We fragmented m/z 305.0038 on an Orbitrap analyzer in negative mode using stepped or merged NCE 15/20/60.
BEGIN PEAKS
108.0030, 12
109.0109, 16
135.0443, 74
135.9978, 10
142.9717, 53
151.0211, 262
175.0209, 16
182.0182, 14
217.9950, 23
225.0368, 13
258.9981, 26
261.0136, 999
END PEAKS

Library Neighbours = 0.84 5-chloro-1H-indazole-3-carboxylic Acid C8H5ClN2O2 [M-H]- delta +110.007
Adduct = [M-H]-
Candidate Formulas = C15H11ClO3S (-2.2 ppm), C16H3F5O (+2.2 ppm), C7H13Cl2FN4O2S (-3.1 ppm); 40 CHNOPSFCl formulas within 5 ppm
Formula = C15H11ClO3S
Name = 2-[(4-acetylphenyl)sulfanyl]-5-chlorobenzoic acid
Smiles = c1cc(Sc2ccc(Cl)cc2C(=O)O)ccc1C(C)=O
